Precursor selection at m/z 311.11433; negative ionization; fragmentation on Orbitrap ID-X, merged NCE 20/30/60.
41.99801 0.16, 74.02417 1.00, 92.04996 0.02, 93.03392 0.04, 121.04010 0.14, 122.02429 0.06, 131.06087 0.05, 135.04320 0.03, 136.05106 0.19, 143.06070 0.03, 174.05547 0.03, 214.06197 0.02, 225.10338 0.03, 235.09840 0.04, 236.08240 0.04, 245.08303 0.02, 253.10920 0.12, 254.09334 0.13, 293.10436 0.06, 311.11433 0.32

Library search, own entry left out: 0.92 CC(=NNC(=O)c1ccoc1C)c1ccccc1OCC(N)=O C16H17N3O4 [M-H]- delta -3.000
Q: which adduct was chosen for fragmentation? [M-H]-
Possible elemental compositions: C16H24O2S2 (-0.5 ppm), C14H18F2N4S (-1.3 ppm), C16H16N4O3 (-2.0 ppm), C9H13FN10O2 (+2.9 ppm), C9H16N10OS (-4.2 ppm); 23 CHNOPSFCl formulas within 5 ppm
MolecularFormula: C16H16N4O3
Can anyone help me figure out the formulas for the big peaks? 254.09334 C14H12N3O2-, 253.10920 C14H13N4O-, 121.04010 C6H5N2O-, 74.02417 C2H4NO2-, 41.99801 CNO-
Seeing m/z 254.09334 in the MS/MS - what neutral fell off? C2H3NO
Can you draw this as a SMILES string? CC(=NNC(=O)c1cccnc1)c1ccccc1OCC(N)=O
